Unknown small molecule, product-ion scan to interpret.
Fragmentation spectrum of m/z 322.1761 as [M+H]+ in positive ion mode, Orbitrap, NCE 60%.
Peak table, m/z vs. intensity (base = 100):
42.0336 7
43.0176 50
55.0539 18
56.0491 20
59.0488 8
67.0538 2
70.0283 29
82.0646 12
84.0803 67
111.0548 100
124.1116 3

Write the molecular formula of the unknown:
C16H23N3O4
Substructures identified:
ester; amide; piperidine; pyrimidine
Q: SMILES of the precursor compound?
CC(=O)OC(C)(C)C(=O)N1CCC(Oc2ccnc(C)n2)CC1
